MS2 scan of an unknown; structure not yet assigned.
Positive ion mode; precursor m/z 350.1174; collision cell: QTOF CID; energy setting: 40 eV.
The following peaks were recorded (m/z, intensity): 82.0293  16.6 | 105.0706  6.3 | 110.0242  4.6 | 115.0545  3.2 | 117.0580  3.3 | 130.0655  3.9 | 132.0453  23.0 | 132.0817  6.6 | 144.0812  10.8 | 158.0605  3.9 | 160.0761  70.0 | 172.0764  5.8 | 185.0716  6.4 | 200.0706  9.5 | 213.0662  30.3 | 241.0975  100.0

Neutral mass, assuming [M+H]+: 350.1174 - 1.0073 = 349.1101 Da.
84 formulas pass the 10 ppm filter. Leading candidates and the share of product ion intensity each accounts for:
C14H13F2N7O2 +0.7 ppm, 100%
C15H17FN5O2P -0.8 ppm, 100%
C16H19N3O4S +1.4 ppm, 100%
C11H14F3N7O3 -2.6 ppm, 100%
C17H12FN7O +4.0 ppm, 100%
Fragment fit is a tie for C16H19N3O4S and C14H13F2N7O2. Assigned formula C16H19N3O4S (+1.4 ppm, RDBE 9).
Assigned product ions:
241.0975 C14H13N2O2+, loss of C2H7NO2S
213.0662 C12H9N2O2+, loss of C4H11NO2S
185.0716 C11H9N2O+, loss of C5H11NO3S
160.0761 C10H10NO+, loss of C6H10N2O3S
144.0812 C10H10N+, loss of C6H10N2O4S
132.0817 C9H10N+, loss of C7H10N2O4S
110.0242 C5H4NO2+, loss of C11H16N2O2S
105.0706 C8H9+, loss of C8H11N3O4S
82.0293 C4H4NO+, loss of C12H16N2O3S
Which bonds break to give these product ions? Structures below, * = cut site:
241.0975 *c1ccc2c(c1)N(C(=O)c1cc(C)no1)CCC2
160.0761 *C(=O)N1CCCc2ccc(*)cc21
132.0817 *c1ccc2c(c1)N(*)CCC2
110.0242 *C(=O)c1cc(C)no1
Correct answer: O=S(=O)(c1ccc2c(c1)N(C(=O)c1cc(C)no1)CCC2)N(C)C with formula C16H19N3O4S
